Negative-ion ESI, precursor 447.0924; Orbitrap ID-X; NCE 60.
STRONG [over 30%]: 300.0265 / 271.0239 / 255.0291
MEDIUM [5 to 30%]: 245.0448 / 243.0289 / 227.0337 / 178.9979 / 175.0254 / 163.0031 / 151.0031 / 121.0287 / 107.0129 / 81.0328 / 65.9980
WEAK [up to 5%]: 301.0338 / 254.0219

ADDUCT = [M-H]-
NEUTRAL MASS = 448.1006
FORMULA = C21H20O11
PRECURSOR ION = C21H19O11-
DIAGNOSTIC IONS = 151.0031 = flavonoid A-ring RDA ion (1,3A-)
NP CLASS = Shikimates and Phenylpropanoids / Flavonoids
SMILES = CC1OC(Oc2c(-c3ccc(O)c(O)c3)oc3cc(O)cc(O)c3c2=O)C(O)C(O)C1O
NAME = quercitrin
REPORTED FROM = Hypericum perforatum, Malus pumila and 426 more
